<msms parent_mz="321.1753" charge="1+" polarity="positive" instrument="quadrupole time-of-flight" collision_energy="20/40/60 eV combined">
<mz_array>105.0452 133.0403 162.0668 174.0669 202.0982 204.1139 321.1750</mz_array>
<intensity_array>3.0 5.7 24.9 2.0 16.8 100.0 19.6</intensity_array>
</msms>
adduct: [M+H]+
formula: C16H24N4OS
fragments: 204.1139 C11H14N3O+; 202.0982 C11H12N3O+; 162.0668 C8H8N3O+
groups: urea, thioether, pyridine, pyrrolidine
smiles: Cc1nc(N2CCCC2)ccc1NC(=O)N(C)C1CCSC1
name: 3-methyl-1-[2-methyl-6-(pyrrolidin-1-yl)pyridin-3-yl]-3-(thiolan-3-yl)urea
